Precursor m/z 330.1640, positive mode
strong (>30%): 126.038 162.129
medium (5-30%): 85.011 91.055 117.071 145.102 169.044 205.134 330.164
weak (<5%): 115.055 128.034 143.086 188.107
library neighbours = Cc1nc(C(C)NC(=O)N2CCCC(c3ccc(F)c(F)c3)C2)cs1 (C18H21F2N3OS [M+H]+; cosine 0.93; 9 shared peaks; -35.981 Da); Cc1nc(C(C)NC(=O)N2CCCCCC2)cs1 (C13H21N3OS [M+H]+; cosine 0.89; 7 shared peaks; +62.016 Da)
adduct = [M+H]+
formula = C18H23N3OS
fragments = 205.134 C12H17N2O+; 169.044 C7H9N2OS+; 162.129 C11H16N+; 145.102 C11H13+; 126.038 C6H8NS+; 117.071 C9H9+; 91.055 C7H7+
smiles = Cc1nc(C(C)NC(=O)N2CCC(Cc3ccccc3)C2)cs1
instrument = Bruker timsTOF Pro 2
collision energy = 20/40/60 eV combined
ccs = 182.0
